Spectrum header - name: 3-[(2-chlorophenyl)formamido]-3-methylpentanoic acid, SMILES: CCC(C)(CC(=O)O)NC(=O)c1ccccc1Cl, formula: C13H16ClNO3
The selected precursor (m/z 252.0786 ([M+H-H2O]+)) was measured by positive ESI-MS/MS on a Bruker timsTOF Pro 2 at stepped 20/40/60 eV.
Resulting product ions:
m/z	I
69.0703	3
75.0232	8
97.0656	100
111.0003	20
138.9955	40
156.0211	12
210.0700	5
252.0775	3
